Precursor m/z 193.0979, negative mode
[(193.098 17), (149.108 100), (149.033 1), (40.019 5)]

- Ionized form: [M-H]-
- Monoisotopic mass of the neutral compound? 194.1055
- Formulas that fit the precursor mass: C10H14N2O2 (-1.8 ppm), C5H15ClN6 (+2.6 ppm)
- Determine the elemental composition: C10H14N2O2
- MS2 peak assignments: 149.108 C9H13N2-
- Which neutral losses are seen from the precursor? CO2 (carbon dioxide) to 149.108
- Contained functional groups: carboxylic acid; pyrazole
- Elucidated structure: O=C(O)c1cc(C2CCCCC2)[nH]n1
- Instrument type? Orbitrap ID-X
- Energy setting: 20% (normalized)
